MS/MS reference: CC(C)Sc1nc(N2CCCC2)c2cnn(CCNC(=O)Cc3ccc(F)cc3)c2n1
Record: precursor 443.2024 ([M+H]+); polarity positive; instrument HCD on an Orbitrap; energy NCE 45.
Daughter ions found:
dominant: 222.081 [C9H12N5S+], 265.123 [C11H17N6S+]
intermediate: 180.082 [C10H11FNO+], 248.096 [C11H14N5S+], 264.127 [C12H18N5S+]
minor: 72.081 [C4H10N+], 109.045 [C7H6F+], 307.170 [C14H23N6S+], 401.155 [C19H22FN6OS+]
